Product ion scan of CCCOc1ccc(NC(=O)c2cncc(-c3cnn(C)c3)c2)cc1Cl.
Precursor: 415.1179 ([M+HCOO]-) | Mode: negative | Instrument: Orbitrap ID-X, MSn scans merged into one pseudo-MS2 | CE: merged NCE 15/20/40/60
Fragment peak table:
```
132.009:50
167.985:1000
326.057:553
369.112:718
```
